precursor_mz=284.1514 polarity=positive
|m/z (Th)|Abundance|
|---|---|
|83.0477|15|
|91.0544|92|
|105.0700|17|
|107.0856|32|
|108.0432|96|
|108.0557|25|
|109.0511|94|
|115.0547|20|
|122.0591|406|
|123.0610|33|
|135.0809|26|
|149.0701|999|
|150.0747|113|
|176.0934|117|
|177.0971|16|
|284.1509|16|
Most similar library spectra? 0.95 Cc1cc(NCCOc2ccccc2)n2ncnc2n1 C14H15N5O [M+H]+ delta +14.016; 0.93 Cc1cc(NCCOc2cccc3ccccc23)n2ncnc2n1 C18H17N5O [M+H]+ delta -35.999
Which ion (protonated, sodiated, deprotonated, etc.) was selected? [M+H]+
Neutral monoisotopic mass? 283.1433
Formula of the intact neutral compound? C15H17N5O
Parent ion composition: C15H18N5O+
Functional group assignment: benzene ring; pyrimidine
Molecular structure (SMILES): Cc1ccc(OCCNc2cc(C)nc3ncnn23)cc1
What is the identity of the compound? 5-methyl-N-[2-(4-methylphenoxy)ethyl]-[1,2,4]triazolo[1,5-a]pyrimidin-7-amine
Which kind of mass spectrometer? Bruker timsTOF Pro 2
Which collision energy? 40 eV
CCS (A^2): 168.1
